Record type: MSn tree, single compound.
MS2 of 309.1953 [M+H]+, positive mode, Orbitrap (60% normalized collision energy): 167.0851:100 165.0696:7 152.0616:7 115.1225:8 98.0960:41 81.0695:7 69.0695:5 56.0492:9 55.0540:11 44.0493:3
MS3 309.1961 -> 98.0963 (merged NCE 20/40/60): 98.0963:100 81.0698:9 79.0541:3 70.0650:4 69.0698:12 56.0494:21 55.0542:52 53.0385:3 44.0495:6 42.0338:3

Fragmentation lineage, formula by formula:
C20H25N2O+ -(C14H13NO)-> C6H12N+
FORMULA	C20H24N2O
SMILES	CC1CC(CN)CN1C(=O)Cc1ccc(-c2ccccc2)cc1
